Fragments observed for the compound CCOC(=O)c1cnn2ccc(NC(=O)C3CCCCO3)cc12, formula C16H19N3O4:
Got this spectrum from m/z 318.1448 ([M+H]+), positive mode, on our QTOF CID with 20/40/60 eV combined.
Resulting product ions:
Intense, 30-100%: 318.1455 [C16H20N3O4+]
Moderate, 5-30%: 85.0649 [C5H9O+] 93.0451 107.0608 132.0568 [C7H6N3+] 133.0637 134.0719 [C7H8N3+] 160.0510 [C8H6N3O+] 161.0350 [C8H5N2O2+] 178.0618 [C8H8N3O2+] 204.0409 [C9H6N3O3+] 206.0931 [C10H12N3O2+] 262.1188 [C13H16N3O3+] 290.1139 [C14H16N3O4+]
Faint, 0-5%: 179.0584 244.1083 [C13H14N3O2+]
Ion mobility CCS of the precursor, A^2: 182.0
